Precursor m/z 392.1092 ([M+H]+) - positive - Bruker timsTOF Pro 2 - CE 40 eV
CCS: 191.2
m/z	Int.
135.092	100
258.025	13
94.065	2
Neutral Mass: 391.1011
Formula: C18H16ClF2N5O
Smiles: Cn1ncc2c1CCCC2Nc1cnn(-c2ccc(F)cc2F)c(=O)c1Cl
